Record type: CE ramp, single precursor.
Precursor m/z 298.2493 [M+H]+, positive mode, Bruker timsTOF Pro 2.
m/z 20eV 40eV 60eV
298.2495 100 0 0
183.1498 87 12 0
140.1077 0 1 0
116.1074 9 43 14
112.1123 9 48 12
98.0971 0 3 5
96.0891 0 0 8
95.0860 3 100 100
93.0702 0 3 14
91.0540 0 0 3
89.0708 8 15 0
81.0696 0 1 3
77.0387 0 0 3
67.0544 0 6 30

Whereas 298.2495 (C16H32N3O2+) is the most intense fragment under gentle conditions, 95.0860 (C7H11+) prevails under harsh ones.
1. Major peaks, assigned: 183.1498 C10H19N2O+, 116.1074 C6H14NO+, 112.1123 C7H14N+, 95.0860 C7H11+, 93.0702 C7H9+, 89.0708 C3H9N2O+, 67.0544 C5H7+
2. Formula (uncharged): C16H31N3O2
3. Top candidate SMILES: CNCC(=O)NCC1(N2CCOC(C)(C)C2)CCCCC1
4. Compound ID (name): N-{[1-(2,2-dimethylmorpholin-4-yl)cyclohexyl]methyl}-2-(methylamino)acetamide
